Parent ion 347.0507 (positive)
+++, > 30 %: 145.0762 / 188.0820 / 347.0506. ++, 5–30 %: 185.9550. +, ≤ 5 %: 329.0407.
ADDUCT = [M+H]+
FORMULA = C15H15BrN4O
PRECURSOR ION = C15H16BrN4O+
SMILES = c12ccccc1nc(CCNC(=O)c1cc(Br)cn1C)[nH]2
INSTRUMENT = Bruker timsTOF Pro 2
COLLISION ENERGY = 20 eV
CCS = 176.2
